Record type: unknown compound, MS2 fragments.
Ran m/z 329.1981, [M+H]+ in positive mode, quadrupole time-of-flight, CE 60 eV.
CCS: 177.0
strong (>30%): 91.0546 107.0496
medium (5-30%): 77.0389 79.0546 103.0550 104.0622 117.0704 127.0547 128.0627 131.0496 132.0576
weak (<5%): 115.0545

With [M+H]+ as the ion type, we get M = 329.1981 - 1.0073 = 328.1908.
Within 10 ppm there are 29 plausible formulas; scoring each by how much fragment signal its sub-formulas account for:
C15H25FN4O3 -0.7 ppm, 89%
C16H29N2O3P -2.3 ppm, 89%
C18H24N4O2 +2.7 ppm, 100%
C13H25ClN8 +5.3 ppm, 91%
C11H21FN10O +7.4 ppm, 97%
Chosen: C18H24N4O2. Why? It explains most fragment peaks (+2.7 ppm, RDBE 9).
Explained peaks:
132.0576 C7H6N3+, loss of C11H19NO2
131.0496 C9H7O+, loss of C9H18N4O
128.0627 C10H8+, loss of C8H17N4O2
107.0496 C7H7O+, loss of C11H18N4O
91.0546 C7H7+, loss of C11H18N4O2; benzyl/tropylium
79.0546 C6H7+, loss of C12H18N4O2
77.0389 C6H5+, loss of C12H20N4O2; phenyl
Substructures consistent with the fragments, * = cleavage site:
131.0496 *c1ccccc1OC1CC1
107.0496 *Cc1ccccc1O*
91.0546 *Cc1ccccc1*
79.0546 *c1ccccc1*
We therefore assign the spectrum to COC1CN(Cc2ccccc2OC2CC2)CC1c1cn(C)nn1, a compound of formula C18H24N4O2.
